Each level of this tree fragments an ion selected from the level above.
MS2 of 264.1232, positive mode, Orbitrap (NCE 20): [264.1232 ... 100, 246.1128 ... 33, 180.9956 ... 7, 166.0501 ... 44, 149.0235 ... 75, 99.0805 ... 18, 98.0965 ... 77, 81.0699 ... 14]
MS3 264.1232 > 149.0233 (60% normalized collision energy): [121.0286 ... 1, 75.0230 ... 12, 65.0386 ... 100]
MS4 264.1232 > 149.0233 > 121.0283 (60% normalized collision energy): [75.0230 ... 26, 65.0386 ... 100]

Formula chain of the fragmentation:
C14H18NO4+ -(C6H13NO)-> C8H5O3+ -(CO)-> C7H5O2+
- State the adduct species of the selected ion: [M+H]+
- Suggest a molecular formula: C14H17NO4
- Which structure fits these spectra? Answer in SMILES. C1COC(C)(C)C1NC(=O)c1ccc(C(=O)O)cc1
